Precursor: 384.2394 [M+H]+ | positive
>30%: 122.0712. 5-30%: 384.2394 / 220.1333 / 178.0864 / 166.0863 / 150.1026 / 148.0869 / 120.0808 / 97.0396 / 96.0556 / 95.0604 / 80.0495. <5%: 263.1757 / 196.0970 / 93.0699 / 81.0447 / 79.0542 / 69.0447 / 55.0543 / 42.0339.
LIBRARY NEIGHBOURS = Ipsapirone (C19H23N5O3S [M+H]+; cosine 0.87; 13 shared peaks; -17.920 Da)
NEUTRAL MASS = 383.2321
FORMULA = C21H29N5O2
SMILES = O=C1C2C3CCC(C3)C2C(=O)N1CCCCN1CCN(c2ncccn2)CC1
NAME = Tandospirone
INSTRUMENT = Orbitrap ID-X, MSn scans merged into one pseudo-MS2
COLLISION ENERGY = stepped or merged NCE 20/40/45/60
